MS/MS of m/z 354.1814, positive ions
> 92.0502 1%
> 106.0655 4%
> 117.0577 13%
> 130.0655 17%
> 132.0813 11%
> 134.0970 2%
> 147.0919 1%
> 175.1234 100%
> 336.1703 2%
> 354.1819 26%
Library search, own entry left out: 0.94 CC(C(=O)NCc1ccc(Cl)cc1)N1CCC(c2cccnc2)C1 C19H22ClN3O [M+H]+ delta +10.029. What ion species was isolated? [M+H]+. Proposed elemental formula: C20H23N3O3. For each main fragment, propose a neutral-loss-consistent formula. 175.1234 C11H15N2+; 132.0813 C9H10N+; 130.0655 C9H8N+; 117.0577 C8H7N+; 106.0655 C7H8N+. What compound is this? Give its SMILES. CC(C(=O)NCc1ccc(C(=O)O)cc1)N1CCC(c2cccnc2)C1. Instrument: Bruker timsTOF Pro 2. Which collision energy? 20/40/60 eV combined. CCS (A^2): 195.3.
